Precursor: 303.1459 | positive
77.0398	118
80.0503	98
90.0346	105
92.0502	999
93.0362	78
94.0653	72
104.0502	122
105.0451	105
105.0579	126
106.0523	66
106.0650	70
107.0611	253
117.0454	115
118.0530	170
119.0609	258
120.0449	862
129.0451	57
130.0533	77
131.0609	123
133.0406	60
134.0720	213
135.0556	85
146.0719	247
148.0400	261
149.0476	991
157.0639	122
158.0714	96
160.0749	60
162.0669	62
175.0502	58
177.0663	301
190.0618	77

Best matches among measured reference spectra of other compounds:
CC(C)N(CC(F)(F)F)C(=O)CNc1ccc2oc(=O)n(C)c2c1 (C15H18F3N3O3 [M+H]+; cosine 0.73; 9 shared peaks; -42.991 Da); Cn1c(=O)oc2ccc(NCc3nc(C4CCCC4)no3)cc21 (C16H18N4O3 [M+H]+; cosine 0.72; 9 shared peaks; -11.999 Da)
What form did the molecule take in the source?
[M+H]+
What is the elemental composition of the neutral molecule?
C15H18N4O3
Formula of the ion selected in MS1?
C15H19N4O3+
What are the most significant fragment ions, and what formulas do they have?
177.0663 C9H9N2O2+, 148.0400 C8H6NO2+, 134.0720 C7H8N3+, 120.0449 C7H6NO+, 119.0609 C7H7N2+, 118.0530 C7H6N2+, 107.0611 C6H7N2+, 92.0502 C6H6N+
Diagnostic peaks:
77.0398 = phenyl
Molecular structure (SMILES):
CC(C)Cc1nc(CNc2ccc3oc(=O)n(C)c3c2)no1
Known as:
3-methyl-5-({[5-(2-methylpropyl)-1,2,4-oxadiazol-3-yl]methyl}amino)-2,3-dihydro-1,3-benzoxazol-2-one
MS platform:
Bruker timsTOF Pro 2
Energy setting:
60 eV
Collision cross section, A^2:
177.6
